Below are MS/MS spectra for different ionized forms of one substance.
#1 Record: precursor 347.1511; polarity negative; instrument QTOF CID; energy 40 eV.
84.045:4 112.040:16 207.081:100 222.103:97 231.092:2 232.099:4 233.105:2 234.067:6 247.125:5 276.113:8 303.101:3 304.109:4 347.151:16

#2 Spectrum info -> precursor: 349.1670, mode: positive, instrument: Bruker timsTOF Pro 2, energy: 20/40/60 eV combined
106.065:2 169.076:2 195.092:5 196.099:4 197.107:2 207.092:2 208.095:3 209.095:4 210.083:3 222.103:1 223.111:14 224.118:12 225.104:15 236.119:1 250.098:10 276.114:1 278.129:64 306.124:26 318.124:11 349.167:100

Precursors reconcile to 348.1584 from 347.1511 as [M-H]-; 348.1597 from 349.1670 as [M+H]+.
State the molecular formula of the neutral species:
C20H20N4O2
Main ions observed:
from the [M+H]+ precursor, 318.124 C19H16N3O2+, 306.124 C18H16N3O2+, 278.129 C17H16N3O+, 250.098 C15H12N3O+, 224.118 C14H14N3+
SMILES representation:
CN1CC(C(=O)Nc2ccc(-c3nc4ccccc4n3C)cc2)CC1=O
